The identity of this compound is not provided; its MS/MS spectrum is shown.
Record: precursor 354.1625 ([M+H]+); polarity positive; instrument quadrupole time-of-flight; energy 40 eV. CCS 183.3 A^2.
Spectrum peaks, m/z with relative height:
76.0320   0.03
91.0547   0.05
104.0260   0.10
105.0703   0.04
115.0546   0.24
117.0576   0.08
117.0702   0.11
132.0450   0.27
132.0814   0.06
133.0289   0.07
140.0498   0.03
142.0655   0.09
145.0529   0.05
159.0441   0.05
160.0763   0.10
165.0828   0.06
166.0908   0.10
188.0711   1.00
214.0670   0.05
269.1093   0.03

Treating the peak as [M+H]+ leaves a neutral of 354.1625 - 1.0073 = 353.1552 Da.
How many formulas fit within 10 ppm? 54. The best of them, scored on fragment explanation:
C13H20FN9S +1.6 ppm, 100%
C20H20FN3O2 +3.6 ppm, 100%
C15H21ClFN7 +6.0 ppm, 100%
Tie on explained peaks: C20H20FN3O2 vs C13H20FN9S. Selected C20H20FN3O2 at +3.6 ppm, RDBE 12.
Observed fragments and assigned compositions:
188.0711 C11H10NO2+, loss of C9H11FN2
166.0908 C9H11FN2+, loss of C11H10NO2
142.0655 C10H8N+, loss of C10H13FN2O2
133.0289 C8H5O2+, loss of C12H16FN3
117.0702 C9H9+, loss of C11H12FN3O2
117.0576 C8H7N+, loss of C12H14FN2O2
115.0546 C9H7+, loss of C11H14FN3O2
Fragment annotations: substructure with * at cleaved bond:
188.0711 *C(=O)c1cccc(C(=O)NC2CC2)c1
166.0908 *N1CCN(C)c2ccc(F)cc21
133.0289 *C(=O)c1cccc(C(*)=O)c1
So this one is N-cyclopropyl-3-(7-fluoro-4-methyl-1,2,3,4-tetrahydroquinoxaline-1-carbonyl)benzamide, C20H20FN3O2, with SMILES CN1CCN(C(=O)c2cccc(C(=O)NC3CC3)c2)c2cc(F)ccc21.
